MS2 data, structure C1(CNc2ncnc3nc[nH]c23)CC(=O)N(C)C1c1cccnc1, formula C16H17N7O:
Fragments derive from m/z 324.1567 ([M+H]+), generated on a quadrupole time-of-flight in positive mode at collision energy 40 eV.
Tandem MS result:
- major: 148.062; 177.103
- moderate: 118.066; 130.066; 132.081; 146.060; 297.145; 307.130
CCS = 176.2
